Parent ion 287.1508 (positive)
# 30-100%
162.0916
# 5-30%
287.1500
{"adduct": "[M+H-H2O]+", "neutral_mass": "304.1535", "formula": "C15H20N4O3", "smiles": "C1CN(Cc2ccc(CO)o2)CC1n1ccc(NC(C)=O)n1", "instrument": "Bruker timsTOF Pro 2", "collision_energy": "20 eV", "ccs": "161.6"}
